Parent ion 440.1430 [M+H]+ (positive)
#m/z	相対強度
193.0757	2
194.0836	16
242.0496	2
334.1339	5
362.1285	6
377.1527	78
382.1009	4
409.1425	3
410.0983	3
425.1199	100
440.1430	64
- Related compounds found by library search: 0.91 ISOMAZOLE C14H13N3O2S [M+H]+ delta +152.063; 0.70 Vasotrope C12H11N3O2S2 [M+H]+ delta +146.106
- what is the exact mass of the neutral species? 439.1354
- Possible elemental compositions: C24H15F2N7 (+0.1 ppm), C26H21N3O2S (+0.6 ppm), C19H21N9S2 (-0.9 ppm), C16H19F2N9O2S (+1.5 ppm), C16H24F6NO4P (+2.3 ppm); 120 CHNOPSFCl formulas within 5 ppm
- what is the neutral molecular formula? C26H21N3O2S
- Identify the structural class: Organoheterocyclic compounds > Azoles > Imidazoles
- Best-matching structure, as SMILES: COc1ccc2cc(-c3nc(-c4ccc([S+](C)[O-])cc4)[nH]c3-c3ccncc3)ccc2c1
- Which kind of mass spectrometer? Orbitrap ID-X
- CE: stepped or merged NCE 20/30/60
